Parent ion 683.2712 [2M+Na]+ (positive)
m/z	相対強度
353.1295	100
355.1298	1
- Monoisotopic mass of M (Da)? 330.1402
- Based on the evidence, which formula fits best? C18H22N2O2S
- Major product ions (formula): 353.1295 C18H22N2NaO2S+
- Which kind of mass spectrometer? Bruker timsTOF Pro 2
- Collision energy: 40 eV
- Collision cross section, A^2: 247.4
